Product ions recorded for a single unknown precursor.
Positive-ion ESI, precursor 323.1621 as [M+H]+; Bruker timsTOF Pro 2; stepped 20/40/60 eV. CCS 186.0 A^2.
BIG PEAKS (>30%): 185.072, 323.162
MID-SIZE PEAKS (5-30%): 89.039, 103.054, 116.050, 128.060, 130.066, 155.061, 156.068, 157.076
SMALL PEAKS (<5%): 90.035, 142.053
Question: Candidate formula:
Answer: C17H18N6O
Question: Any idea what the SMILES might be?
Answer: Cc1ccn(-c2ccc(C(=O)N3CCn4c(C)nnc4C3)cc2)n1
